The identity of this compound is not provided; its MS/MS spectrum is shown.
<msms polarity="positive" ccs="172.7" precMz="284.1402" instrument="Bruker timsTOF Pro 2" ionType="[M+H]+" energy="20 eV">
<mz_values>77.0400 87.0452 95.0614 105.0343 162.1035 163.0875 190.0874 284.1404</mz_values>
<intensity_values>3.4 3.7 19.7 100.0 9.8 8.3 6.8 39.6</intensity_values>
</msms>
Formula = C16H17N3O2
Smiles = O=C(CCCNC(=O)c1ccccc1)Nc1cccnc1
